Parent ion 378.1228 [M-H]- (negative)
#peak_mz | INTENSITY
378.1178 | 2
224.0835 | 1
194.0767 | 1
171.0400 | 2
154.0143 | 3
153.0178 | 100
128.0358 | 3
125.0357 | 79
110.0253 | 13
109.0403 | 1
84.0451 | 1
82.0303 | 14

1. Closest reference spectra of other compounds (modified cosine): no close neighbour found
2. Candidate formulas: C18H22ClN3O4 (+0.5 ppm), C19H23ClFN3S (+4.1 ppm), C24H17N3O2 (-5.3 ppm); 115 CHNOPSFCl formulas within 10 ppm
3. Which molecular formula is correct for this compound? C18H22ClN3O4
4. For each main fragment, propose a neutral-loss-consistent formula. 125.0357 C5H5N2O2-, 110.0253 C5H4NO2-, 82.0303 C4H4NO-
5. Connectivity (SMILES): CC1(C)COC(c2cccc(Cl)c2)CN1C(=O)CN1CCC(=O)NC1=O
6. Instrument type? Bruker timsTOF Pro 2
7. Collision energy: 40 eV
8. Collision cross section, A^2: 189.7
